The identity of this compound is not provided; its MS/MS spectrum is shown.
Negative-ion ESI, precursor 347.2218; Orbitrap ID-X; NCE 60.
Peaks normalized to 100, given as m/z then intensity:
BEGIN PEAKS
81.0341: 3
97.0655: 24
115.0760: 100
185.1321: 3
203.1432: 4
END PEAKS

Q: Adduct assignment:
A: [M-H]-
Q: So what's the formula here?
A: C21H32O4
Q: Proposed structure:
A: C=C(C(=O)O)C1CC(OC(=O)CC(C)CC)C2(C)CCCC(=C)C2C1
